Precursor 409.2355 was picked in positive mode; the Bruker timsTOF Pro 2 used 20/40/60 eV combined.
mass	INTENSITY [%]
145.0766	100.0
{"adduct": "[M+H]+", "formula": "C22H28N6O2", "precursor_ion": "C22H29N6O2+", "groups": "amide, secondary amine, pyridine, morpholine, imidazole, pyrazole", "smiles": "Cc1ccn2c(CNCC3CCn4ncc(C(=O)N5CCOCC5)c4C3)cnc2c1"}
